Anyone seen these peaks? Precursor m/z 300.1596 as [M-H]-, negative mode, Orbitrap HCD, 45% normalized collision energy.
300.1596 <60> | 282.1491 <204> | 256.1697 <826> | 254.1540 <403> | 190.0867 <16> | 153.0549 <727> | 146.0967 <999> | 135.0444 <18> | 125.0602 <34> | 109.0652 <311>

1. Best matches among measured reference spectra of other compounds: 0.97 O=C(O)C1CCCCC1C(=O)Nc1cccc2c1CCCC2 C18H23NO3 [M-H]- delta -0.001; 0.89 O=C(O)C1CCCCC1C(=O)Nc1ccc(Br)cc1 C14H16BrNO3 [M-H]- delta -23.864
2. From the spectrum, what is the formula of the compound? C18H23NO3
3. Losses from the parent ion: CO2 (carbon dioxide) to 256.1697, CH2O2 (formic acid (or H2O + CO)) to 254.1540
4. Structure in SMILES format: O=C(O)C1CCCCC1C(=O)Nc1ccc2c(c1)CCCC2
